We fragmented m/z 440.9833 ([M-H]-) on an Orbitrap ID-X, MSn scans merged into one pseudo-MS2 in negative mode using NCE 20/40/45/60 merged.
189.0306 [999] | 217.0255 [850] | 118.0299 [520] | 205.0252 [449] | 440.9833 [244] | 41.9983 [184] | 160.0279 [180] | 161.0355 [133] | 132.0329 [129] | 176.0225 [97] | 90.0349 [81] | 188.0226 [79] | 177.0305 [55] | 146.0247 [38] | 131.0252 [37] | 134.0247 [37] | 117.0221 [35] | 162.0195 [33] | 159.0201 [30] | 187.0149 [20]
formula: C18H11BrN4O5
smiles: O=c1[nH]c2cc3c(cc2c(=O)n1Cc1nc(-c2ccc(Br)cc2)no1)OCO3
